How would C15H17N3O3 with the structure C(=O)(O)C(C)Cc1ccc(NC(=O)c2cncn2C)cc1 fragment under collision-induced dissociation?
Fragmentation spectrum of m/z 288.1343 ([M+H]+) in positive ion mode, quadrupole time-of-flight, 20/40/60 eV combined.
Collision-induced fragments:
mz,intensity,formula
81.045,98,C4H5N2+
82.053,90,C4H6N2+
83.061,115,C4H7N2+
106.065,221,C7H8N+
109.040,476,C5H5N2O+
214.098,331,C12H12N3O+
242.129,118,C14H16N3O+
270.124,49,C15H16N3O2+
288.135,999,C15H18N3O3+
